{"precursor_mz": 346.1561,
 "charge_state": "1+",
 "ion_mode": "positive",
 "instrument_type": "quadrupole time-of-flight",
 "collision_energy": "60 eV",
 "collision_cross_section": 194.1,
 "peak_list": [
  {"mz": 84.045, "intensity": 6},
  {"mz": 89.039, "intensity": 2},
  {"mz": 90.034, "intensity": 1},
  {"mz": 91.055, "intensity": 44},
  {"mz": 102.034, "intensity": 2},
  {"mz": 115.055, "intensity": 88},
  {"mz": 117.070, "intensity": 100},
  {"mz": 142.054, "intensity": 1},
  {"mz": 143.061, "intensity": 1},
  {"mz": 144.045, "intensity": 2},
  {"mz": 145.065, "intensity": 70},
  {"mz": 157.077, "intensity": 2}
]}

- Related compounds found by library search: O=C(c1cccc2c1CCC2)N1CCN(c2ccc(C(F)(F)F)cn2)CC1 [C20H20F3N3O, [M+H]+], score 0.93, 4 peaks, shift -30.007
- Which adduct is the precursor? [M+H]+
- Give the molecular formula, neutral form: C21H19N3O2
- Product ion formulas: 145.065 C10H9O+, 117.070 C9H9+, 115.055 C9H7+
- Unsaturation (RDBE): 14
- Does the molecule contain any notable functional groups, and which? amide, benzene ring, pyrimidine
- Identity: N-[3-(4-methyl-6-oxo-1,6-dihydropyrimidin-2-yl)phenyl]-2,3-dihydro-1H-indene-5-carboxamide
- Give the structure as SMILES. c1(-c2cccc(NC(=O)c3ccc4c(c3)CCC4)c2)nc(C)cc(=O)[nH]1
